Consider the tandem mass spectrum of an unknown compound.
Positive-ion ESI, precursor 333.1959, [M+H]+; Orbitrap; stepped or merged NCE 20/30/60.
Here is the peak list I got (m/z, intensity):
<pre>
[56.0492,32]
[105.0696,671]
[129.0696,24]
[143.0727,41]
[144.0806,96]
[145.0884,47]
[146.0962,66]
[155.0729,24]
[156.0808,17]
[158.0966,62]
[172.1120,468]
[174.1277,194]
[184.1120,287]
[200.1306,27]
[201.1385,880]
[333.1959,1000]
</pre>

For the [M+H]+ case the neutral comes to 333.1959 - 1.0073 = 332.1886 Da.
Formula: C22H24N2O, -0.7 ppm, RDBE 12 (one of 12 candidates at 5 ppm).
Sub-formulas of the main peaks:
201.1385 C13H17N2+, loss of C9H8O
184.1120 C13H14N+, loss of C9H11NO
174.1277 C12H16N+, loss of C10H9NO
172.1120 C12H14N+, loss of C10H11NO
146.0962 C10H12N+, loss of C12H13NO
144.0806 C10H10N+, loss of C12H15NO
105.0696 C8H9+, loss of C14H16N2O
Name: 1-(1-ETHYL-1,3,4,6-TETRAHYDRO-5H-AZEPINO[5,4,3-CD]INDOL-5-YL)-2-(2-METHYLPHENYL)-1-ETHANONE; Formula: C22H24N2O; SMILES: CCn1cc2c3c(cccc31)CN(C(=O)Cc1ccccc1C)CC2
